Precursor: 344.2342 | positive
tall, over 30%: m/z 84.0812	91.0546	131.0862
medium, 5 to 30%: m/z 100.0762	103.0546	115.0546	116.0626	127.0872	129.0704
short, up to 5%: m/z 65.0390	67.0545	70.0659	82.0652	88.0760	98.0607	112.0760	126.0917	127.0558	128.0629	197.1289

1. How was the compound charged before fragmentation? [M+H]+
2. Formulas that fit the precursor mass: C17H30FN3O3 (-0.6 ppm), C13H29N9S (+0.8 ppm), C18H34NO3P (-2.1 ppm), C19H34ClNO2 (-2.6 ppm), C20H29N3O2 (+2.8 ppm); 20 CHNOPSFCl formulas within 10 ppm
3. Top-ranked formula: C20H29N3O2
4. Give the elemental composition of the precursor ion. C20H30N3O2+
5. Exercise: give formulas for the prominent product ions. 131.0862 C10H11+; 91.0546 C7H7+; 84.0812 C5H10N+
6. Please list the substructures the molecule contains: tertiary amine; urea; benzene ring; morpholine; pyrrolidine
7. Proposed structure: O=C(NCC1CC1c1ccccc1)N1CCCC1CN1CCOCC1
8. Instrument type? Bruker timsTOF Pro 2
9. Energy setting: 60 eV
10. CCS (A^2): 181.9
